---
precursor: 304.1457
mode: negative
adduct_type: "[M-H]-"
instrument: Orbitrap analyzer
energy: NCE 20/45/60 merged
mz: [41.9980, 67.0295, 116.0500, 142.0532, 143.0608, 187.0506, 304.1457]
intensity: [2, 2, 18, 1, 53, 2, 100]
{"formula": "C19H19N3O", "smiles": "CC(C)c1cccc(NC(=O)c2ccc(-n3cccn3)cc2)c1"}
